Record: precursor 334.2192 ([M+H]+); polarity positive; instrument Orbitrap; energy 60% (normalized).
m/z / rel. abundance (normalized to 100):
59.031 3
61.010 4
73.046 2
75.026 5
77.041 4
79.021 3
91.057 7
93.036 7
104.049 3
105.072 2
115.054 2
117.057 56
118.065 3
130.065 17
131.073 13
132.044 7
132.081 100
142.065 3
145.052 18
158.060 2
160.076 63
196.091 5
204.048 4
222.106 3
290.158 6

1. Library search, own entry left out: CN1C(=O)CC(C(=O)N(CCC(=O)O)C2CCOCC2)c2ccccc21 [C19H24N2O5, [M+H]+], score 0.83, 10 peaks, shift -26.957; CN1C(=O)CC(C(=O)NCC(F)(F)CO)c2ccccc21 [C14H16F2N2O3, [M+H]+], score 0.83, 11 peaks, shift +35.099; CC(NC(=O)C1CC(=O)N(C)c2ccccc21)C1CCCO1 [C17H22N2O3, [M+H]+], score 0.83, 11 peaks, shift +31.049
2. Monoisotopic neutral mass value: 333.2124
3. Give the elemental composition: C19H31NO2Si
4. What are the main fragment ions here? 160.076 C10H10NO+; 145.052 C9H7NO+; 132.081 C9H10N+; 130.065 C9H8N+; 117.057 C8H7N+
5. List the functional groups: ketone, pyridine
6. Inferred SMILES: CC(C)[Si](OC1CCCC(=O)c2cccnc21)(C(C)C)C(C)C
